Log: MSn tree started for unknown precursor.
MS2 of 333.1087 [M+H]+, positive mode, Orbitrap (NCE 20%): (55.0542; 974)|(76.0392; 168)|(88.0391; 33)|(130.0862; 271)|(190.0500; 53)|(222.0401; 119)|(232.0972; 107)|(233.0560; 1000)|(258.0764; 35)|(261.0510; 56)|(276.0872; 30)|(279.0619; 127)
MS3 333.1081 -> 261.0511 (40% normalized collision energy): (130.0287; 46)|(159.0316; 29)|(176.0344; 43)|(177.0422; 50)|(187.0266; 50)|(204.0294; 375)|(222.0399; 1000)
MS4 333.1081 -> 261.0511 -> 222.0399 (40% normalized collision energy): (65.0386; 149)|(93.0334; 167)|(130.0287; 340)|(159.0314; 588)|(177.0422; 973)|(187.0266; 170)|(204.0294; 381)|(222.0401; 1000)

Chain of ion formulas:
C16H17N2O6+ -(C4H8O)-> C12H9N2O5+ -(C2HN)-> C10H8NO5+
formula: C16H16N2O6
class: Amino acids, peptides, and analogues
name: Desidustat
smiles: Oc1c(C(=O)NCC(=O)O)c(=O)n(OCC2CC2)c2ccccc12
